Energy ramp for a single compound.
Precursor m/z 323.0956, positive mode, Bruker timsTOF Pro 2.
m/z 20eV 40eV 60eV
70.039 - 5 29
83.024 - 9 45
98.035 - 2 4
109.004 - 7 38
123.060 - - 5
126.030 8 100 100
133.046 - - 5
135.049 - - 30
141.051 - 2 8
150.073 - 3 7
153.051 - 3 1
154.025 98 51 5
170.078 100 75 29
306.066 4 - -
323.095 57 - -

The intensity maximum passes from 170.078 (C9H10F2N+) at low energy to 126.030 (C4H4N3O2+) at high energy.
1. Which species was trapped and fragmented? [M+H]+
2. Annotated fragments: 170.078 C9H10F2N+; 154.025 C5H4N3O3+; 126.030 C4H4N3O2+; 109.004 C4HN2O2+; 83.024 C3H3N2O+
3. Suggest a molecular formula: C14H12F2N4O3
4. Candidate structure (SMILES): Nc1c(C(=O)N2CCc3c(F)ccc(F)c3C2)[nH]c(=O)[nH]c1=O
